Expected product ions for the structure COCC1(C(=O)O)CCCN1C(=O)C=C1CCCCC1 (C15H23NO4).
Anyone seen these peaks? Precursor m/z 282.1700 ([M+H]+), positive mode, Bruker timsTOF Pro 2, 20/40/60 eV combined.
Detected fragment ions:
# intense, over 30%
123.081 [C8H11O+],160.098 [C7H14NO3+]
# moderate, 5 to 30%
79.055 [C6H7+],82.066 [C5H8N+],95.086 [C7H11+],114.092 [C6H12NO+],128.071 [C6H10NO2+],250.145 [C14H20NO3+]
